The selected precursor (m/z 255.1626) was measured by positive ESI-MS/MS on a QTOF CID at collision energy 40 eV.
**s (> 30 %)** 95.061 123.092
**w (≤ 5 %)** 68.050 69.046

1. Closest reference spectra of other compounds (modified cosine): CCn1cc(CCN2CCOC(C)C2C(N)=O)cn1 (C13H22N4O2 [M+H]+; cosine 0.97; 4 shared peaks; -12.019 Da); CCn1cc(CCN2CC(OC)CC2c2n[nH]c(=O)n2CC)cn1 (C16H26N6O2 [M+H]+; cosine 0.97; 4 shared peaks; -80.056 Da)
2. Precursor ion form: [M+H]+
3. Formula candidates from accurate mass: C9H20F2N4O2 (-0.4 ppm), C14H23ClN2 (+1.4 ppm), C11H24ClFN2O (-3.1 ppm), C12H19FN4O (+4.1 ppm), C11H23FO5 (+9.3 ppm); 9 CHNOPSFCl formulas within 10 ppm
4. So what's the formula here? C12H19FN4O
5. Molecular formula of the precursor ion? C12H20FN4O+
6. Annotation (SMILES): CCn1cc(CCN2CC(F)CC2C(N)=O)cn1
